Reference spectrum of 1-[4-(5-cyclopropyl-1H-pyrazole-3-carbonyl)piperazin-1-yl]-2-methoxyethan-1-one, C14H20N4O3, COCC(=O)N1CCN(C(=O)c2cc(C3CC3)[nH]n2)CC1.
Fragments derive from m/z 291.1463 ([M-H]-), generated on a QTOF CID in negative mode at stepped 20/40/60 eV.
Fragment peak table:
strong (>30%): 291.1467 219.1256 176.0844
medium (5-30%): 107.0618 157.0617 66.0353
weak (<5%): 88.0420
